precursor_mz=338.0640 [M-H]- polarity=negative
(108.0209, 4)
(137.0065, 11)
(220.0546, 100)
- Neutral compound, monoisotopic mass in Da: 339.0711
- Which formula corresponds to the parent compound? C14H17N3O3S2
- State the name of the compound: N-[1-(1,1-dioxo-1lambda6-thiolan-3-yl)-1H-pyrazol-5-yl]-2-(5-methylthiophen-2-yl)acetamide
- Structure, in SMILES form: Cc1ccc(CC(=O)Nc2ccnn2C2CCS(=O)(=O)C2)s1
- Instrument: Bruker timsTOF Pro 2
- Energy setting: 20 eV
- Collision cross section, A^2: 252.7
